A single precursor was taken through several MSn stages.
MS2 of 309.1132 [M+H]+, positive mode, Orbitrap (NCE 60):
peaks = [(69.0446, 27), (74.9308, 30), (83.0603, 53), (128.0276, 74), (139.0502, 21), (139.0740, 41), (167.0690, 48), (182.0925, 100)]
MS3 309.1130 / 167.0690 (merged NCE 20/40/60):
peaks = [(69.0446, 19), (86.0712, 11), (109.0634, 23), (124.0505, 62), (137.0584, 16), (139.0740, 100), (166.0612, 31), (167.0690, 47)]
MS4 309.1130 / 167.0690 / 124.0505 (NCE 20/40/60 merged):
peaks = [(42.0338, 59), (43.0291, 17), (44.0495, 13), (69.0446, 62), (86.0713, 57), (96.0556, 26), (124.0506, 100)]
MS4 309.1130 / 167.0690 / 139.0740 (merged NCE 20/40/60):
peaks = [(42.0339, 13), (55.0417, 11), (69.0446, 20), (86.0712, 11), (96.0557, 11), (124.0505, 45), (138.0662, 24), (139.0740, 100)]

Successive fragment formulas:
C12H17N6O2S+, minus C5H8N3S gives C7H9N3O2+, minus C2H3O gives C5H6N3O+
C12H17N6O2S+, minus C5H8N3S gives C7H9N3O2+, minus CO gives C6H9N3O+
1. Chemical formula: C12H16N6O2S
2. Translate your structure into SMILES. COc1cc(OC)nc(N2CCN(c3cnsn3)CC2)n1
